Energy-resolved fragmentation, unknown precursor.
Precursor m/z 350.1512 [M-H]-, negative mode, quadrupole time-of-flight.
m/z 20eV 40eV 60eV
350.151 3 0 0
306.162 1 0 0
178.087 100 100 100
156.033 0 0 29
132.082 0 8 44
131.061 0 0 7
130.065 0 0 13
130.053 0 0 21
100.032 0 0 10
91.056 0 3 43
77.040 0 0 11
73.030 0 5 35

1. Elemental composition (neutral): C20H21N3O3
2. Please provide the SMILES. C(=O)(Cc1nn(C)c2ccccc12)N(Cc1ccccc1)C(C)C(=O)O
